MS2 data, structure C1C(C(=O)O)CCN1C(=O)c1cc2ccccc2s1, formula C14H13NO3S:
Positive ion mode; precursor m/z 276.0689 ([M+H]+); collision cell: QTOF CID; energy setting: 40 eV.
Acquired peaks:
161.006 999
133.011 258
89.039 86
CCS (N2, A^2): 160.5
